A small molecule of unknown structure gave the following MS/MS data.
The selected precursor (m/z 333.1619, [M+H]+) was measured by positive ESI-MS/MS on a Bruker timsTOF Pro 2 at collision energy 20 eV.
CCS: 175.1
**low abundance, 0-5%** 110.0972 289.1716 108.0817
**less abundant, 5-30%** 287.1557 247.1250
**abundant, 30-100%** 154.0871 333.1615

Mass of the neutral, [M+H]+ basis: 333.1619 - 1.0073 = 332.1546 Da
Mass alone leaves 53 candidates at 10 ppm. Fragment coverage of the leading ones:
C18H21FN2O3 +3.0 ppm, 100%
C10H20N8O5 -3.1 ppm, 100%
C21H20N2O2 +6.5 ppm, 100%
Coverage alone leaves C18H21FN2O3 and C10H20N8O5 tied. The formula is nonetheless C18H21FN2O3 (+3.0 ppm, RDBE 9).
Main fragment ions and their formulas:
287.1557 C17H20FN2O+, loss of formic acid (or H2O + CO) (CH2O2)
247.1250 C14H16FN2O+, loss of C4H6O2
Suggested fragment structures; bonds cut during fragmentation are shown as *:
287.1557 *C1CCC(C(=O)N2CCCc3cc(F)ccc32)N1C1CC1
This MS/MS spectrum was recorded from O=C(O)C1CCC(C(=O)N2CCCc3cc(F)ccc32)N1C1CC1, which has the formula C18H21FN2O3.
